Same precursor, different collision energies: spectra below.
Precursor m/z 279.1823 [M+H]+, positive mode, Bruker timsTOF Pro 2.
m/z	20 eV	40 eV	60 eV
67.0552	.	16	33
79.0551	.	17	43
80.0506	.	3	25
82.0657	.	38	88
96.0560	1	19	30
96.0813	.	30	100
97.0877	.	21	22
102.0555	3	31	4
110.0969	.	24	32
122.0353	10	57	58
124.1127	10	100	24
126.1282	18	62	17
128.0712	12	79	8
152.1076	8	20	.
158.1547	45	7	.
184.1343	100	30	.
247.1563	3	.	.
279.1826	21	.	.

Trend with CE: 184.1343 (C10H18NO2+) dominant early, 96.0813 (C6H10N+) dominant late.
fragments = 184.1343 C10H18NO2+; 158.1547 C9H20NO+; 152.1076 C9H14NO+; 126.1282 C8H16N+; 124.1127 C8H14N+; 122.0353 C5H4N3O+; 110.0969 C7H12N+; 96.0813 C6H10N+
formula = C14H22N4O2
smiles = CCCC1(COC)CCCN1C(=O)Nc1cccnn1
